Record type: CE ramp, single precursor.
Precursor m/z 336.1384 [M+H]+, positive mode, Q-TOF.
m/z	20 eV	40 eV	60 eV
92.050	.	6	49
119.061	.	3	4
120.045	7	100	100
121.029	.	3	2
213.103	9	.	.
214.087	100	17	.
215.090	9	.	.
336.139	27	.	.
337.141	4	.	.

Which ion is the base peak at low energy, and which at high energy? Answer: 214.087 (C13H12NO2+) and 120.045 (C7H6NO+), respectively.
Key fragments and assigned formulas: 214.087 C13H12NO2+; 120.045 C7H6NO+; 92.050 C6H6N+. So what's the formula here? C16H21N3O3S. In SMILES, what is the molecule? C#CCCCC(=O)Nc1ccc(C(=O)N=S(C)(=O)N(C)C)cc1. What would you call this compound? N-[(dimethylamino)(methyl)oxo-lambda6-sulfanylidene]-4-(hex-5-ynamido)benzamide.
